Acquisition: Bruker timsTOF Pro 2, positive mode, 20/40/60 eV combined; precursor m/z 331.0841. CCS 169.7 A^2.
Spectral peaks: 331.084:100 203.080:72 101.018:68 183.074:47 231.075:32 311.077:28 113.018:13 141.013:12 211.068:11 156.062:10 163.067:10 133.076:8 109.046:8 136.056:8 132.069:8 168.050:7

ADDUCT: [M+H]+
FORMULA: C13H13F3N4OS
GROUPS: amide, pyrazole, thiazole, trifluoromethyl
SMILES: O=C(Cn1nc(C(F)(F)F)c2c1CCCC2)Nc1nccs1
NAME: N-(1,3-thiazol-2-yl)-2-[3-(trifluoromethyl)-4,5,6,7-tetrahydro-1H-indazol-1-yl]acetamide
